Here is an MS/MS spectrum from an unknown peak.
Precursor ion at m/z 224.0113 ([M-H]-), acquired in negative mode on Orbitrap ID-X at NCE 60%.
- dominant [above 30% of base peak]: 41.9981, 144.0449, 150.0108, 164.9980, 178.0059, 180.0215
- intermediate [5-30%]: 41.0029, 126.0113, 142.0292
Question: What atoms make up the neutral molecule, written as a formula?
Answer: C10H8ClNO3
Question: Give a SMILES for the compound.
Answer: O=C(O)CC1C(=O)Nc2ccc(Cl)cc21
